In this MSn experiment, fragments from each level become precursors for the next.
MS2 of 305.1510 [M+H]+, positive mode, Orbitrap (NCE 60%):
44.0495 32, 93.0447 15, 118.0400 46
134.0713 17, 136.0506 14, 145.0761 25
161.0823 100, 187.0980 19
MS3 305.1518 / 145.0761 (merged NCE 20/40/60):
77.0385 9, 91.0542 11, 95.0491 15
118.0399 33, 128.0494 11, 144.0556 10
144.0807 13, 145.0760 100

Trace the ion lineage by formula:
C17H17N6+, minus C8H8N4 gives C9H9N2+
Elemental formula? C17H16N6
Give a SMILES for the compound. N#Cc1ccccc1N1CCN(c2ncnc3[nH]ccc23)CC1
